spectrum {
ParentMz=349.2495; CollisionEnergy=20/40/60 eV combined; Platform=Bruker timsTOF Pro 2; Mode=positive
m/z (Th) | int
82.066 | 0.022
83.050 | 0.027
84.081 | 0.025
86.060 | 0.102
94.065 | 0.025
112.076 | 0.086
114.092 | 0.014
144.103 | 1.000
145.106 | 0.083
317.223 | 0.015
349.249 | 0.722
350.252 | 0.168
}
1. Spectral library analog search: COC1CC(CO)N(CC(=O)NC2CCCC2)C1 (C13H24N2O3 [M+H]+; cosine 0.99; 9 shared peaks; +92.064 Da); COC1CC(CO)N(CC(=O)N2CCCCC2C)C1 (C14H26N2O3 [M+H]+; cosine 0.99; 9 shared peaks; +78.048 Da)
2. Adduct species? [M+H]+
3. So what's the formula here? C20H32N2O3
4. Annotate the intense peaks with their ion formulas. 144.103 C7H14NO2+; 112.076 C6H10NO+; 86.060 C4H8NO+
5. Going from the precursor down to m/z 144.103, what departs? C13H19NO
6. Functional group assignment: amide, alcohol, methoxy, tertiary amine, benzene ring, pyrrolidine
7. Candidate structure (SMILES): CC(C)(C)c1ccc(CCNC(=O)CN2CC(OC)CC2CO)cc1
8. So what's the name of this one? N-[2-(4-tert-butylphenyl)ethyl]-2-[(2S,4R)-2-(hydroxymethyl)-4-methoxypyrrolidin-1-yl]acetamide
